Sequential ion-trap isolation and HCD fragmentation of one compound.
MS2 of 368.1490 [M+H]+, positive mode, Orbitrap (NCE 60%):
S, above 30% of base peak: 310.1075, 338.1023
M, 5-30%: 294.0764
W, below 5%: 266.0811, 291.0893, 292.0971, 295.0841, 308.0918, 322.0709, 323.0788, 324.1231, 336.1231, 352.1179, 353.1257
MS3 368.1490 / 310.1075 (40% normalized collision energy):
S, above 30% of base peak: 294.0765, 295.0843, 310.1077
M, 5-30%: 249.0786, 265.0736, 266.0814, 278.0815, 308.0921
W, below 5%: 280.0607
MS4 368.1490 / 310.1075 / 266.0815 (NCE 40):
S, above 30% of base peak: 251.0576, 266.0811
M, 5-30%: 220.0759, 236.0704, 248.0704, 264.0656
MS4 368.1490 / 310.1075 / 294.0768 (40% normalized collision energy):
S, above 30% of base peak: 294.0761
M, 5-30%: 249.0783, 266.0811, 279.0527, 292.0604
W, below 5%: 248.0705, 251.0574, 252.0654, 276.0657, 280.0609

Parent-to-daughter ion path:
C21H22NO5+, minus C3H6O gives C18H16NO4+, minus C2H4O gives C16H12NO3+
C21H22NO5+, minus C3H6O gives C18H16NO4+, minus CH4 gives C17H12NO4+
FORMULA	C21H21NO5
SMILES	COc1cc2c(cc1OC)-c1cc3ccc(OC)c(OC)c3c(=O)n1CC2
NAME	Oxypalmatine
